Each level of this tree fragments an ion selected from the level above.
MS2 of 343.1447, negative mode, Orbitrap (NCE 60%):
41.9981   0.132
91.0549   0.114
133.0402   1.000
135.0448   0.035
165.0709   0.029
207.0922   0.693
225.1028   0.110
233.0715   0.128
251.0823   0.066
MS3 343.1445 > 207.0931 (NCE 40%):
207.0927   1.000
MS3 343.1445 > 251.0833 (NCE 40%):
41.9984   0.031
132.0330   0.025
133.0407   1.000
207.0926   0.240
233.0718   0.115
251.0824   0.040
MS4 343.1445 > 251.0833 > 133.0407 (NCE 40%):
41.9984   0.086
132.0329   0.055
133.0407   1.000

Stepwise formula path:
C22H19N2O2- -(C8H8O2)-> C14H11N2-
C22H19N2O2- -(C7H8)-> C15H11N2O2- -(C8H6O)-> C7H5N2O-
Which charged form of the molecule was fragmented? [M-H]-
Predicted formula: C22H20N2O2
Please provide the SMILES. c1(C(=O)Nc2ccccc2NC(=O)c2ccccc2C)ccccc1C
Library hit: 2-methyl-N-{2-[(2-methylbenzoyl)amino]phenyl}benzamide
